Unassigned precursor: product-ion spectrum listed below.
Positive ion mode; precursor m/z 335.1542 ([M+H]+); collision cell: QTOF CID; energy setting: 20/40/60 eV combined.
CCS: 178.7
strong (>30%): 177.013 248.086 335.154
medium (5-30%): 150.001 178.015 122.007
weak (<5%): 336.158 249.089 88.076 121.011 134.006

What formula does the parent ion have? C16H23N4O2S+
What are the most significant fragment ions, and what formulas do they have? 248.086 C12H14N3OS+; 177.013 C8H5N2OS+
So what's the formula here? C16H22N4O2S
Total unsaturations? 8
Q: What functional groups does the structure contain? amide, tertiary amine, morpholine, thiophene, pyrazole
Top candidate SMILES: CC(C)(CNC(=O)c1c[nH]nc1-c1ccsc1)N1CCOCC1
